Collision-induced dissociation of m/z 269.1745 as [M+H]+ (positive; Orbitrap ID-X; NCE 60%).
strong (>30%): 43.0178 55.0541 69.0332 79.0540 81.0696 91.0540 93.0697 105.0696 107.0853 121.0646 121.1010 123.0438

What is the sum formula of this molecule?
C15H24O4
Interpreted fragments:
107.0853 C8H11+, 93.0697 C7H9+, 69.0332 C4H5O+
Compound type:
Lipids and lipid-like molecules > Prenol lipids > Monoterpenoids
Title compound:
Acoric acid
Predicted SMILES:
C1(=O)CC(C(=O)C(C)C)(C(C)CC(=O)O)CCC1C
Natural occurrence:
Solanum lycopersicum
